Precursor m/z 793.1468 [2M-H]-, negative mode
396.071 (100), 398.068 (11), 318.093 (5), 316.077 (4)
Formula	C16H19N3O5S2
Instrument	Bruker timsTOF Pro 2
Collision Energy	20/40/60 eV combined
Ccs	260.0
